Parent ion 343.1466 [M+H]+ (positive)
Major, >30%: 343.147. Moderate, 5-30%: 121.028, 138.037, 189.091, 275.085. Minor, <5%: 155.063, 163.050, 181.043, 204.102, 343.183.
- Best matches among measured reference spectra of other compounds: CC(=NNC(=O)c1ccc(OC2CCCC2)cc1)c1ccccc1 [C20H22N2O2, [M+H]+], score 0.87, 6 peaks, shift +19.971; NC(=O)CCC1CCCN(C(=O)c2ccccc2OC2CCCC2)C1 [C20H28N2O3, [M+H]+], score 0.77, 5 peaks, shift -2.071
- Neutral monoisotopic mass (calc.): 342.1402
- Which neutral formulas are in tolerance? C21H23ClO2 (+1.9 ppm), C19H22N2O2S (-2.6 ppm), C13H27ClN2O4S (+3.9 ppm), C12H27N2O5PS (+4.4 ppm), C17H21F3N2S (+4.6 ppm); 33 CHNOPSFCl formulas within 5 ppm
- Assigned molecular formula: C19H22N2O2S
- PRECURSOR_FORMULA: C19H23N2O2S+
- Structure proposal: CCc1ccc(C=NNC(=O)c2ccc(OC3CCCC3)cc2)s1
- Instrument: Orbitrap ID-X
- CE: NCE 20%
